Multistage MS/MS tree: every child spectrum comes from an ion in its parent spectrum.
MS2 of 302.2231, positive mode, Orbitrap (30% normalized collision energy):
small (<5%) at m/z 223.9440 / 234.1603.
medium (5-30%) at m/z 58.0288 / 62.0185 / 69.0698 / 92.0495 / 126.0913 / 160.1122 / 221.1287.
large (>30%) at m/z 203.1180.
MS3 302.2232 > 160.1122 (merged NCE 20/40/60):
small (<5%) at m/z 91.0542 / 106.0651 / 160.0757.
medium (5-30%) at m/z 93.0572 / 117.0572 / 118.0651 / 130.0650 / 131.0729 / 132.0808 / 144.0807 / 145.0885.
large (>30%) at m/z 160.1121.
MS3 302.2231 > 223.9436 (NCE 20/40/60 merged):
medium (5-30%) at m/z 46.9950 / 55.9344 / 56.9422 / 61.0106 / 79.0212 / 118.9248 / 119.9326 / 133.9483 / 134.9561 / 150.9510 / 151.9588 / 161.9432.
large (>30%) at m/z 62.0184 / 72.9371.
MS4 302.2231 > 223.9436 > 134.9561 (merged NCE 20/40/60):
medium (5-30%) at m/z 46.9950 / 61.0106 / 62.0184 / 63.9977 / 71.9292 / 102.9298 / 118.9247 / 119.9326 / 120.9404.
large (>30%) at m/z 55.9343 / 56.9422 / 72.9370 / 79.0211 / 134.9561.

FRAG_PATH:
C18H28N3O+ -(C7H14N2O)-> C11H14N+
- What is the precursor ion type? [M+H]+
- Candidate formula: C18H27N3O
- SMILES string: CN(C(=O)N1CCC(Cc2cccnc2)CC1)C1CCCC1
